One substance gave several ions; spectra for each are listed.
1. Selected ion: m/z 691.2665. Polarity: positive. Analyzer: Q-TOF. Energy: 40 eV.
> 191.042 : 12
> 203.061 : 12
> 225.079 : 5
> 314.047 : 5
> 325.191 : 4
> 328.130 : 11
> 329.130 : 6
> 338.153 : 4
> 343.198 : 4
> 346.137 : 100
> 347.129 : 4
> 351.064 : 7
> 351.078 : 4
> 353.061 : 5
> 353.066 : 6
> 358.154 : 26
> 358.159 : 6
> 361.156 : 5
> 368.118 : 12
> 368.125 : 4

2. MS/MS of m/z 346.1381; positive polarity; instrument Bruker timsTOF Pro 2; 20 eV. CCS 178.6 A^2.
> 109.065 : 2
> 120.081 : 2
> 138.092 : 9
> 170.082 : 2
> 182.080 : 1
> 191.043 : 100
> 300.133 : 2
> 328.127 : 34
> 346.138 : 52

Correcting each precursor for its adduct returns 345.1296 from 691.2665 as [2M+H]+; 345.1308 from 346.1381 as [M+H]+.
1. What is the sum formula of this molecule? C15H18F3N3O3
2. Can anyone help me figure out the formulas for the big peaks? from the [2M+H]+ precursor, 346.137 C15H19F3N3O3+
3. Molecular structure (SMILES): Cc1nn(CC(F)(F)F)cc1C(=O)N1CCC2(CC1)CC2C(=O)O
4. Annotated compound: 6-[3-methyl-1-(2,2,2-trifluoroethyl)-1H-pyrazole-4-carbonyl]-6-azaspiro[2.5]octane-1-carboxylic acid
